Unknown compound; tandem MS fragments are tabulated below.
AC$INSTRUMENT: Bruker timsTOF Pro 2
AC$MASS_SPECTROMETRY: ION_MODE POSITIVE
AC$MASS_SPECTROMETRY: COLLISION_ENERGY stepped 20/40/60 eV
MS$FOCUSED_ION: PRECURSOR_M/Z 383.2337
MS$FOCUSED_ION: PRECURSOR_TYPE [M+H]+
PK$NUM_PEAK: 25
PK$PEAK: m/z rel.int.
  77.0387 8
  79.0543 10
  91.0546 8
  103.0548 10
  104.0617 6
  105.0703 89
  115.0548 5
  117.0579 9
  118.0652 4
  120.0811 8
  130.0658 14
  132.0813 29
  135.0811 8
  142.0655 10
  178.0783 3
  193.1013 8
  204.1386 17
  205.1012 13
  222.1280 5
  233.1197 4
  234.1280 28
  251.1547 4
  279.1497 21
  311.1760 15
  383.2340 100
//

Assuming [M+H]+, subtracting the adduct gives 383.2337 - 1.0073 = 382.2264 Da for the neutral.
Got 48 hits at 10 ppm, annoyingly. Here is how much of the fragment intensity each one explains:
C16H30N8OS +0.2 ppm, 85%
C23H30N2O3 +2.0 ppm, 100%
C21H27FN6 -4.4 ppm, 93%
C17H31N6O2P +4.7 ppm, 83%
C16H27FN8O2 +6.1 ppm, 92%
In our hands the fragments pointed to C23H30N2O3: +2.0 ppm, RDBE 10.
Proposed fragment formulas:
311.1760 C19H23N2O2+, loss of C4H8O
279.1497 C18H19N2O+, loss of C5H12O2
204.1386 C13H18NO+, loss of C10H13NO2
132.0813 C9H10N+, loss of C14H21NO3
130.0658 C9H8N+, loss of C14H23NO3
105.0703 C8H9+, loss of C15H22N2O3
79.0543 C6H7+, loss of C17H24N2O3
Our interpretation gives 2-(5,5-dimethyl-2-phenylmorpholin-4-yl)-N-{[3-(methoxymethyl)phenyl]methyl}acetamide (C23H30N2O3): COCc1cccc(CNC(=O)CN2CC(c3ccccc3)OCC2(C)C)c1
